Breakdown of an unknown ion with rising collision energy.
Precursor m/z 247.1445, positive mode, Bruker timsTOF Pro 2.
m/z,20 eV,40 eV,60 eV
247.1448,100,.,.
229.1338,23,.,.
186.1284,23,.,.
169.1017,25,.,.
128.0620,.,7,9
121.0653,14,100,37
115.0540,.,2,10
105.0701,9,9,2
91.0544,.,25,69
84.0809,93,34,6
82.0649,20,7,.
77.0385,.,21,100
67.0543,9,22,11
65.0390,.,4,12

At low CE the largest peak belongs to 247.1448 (C14H19N2O2+); by high CE, 77.0385 (C6H5+) is largest.
Question: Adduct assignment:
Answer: [M+H-CH3OH]+
Question: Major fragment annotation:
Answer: 229.1338 C14H17N2O+, 121.0653 C8H9O+, 91.0544 C7H7+, 84.0809 C5H10N+, 82.0649 C5H8N+, 77.0385 C6H5+, 67.0543 C5H7+, 65.0390 C5H5+
Question: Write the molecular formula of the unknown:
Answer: C15H22N2O3
Question: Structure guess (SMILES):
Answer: COC1(CNC(=O)NCc2cccc(CO)c2)CCC1
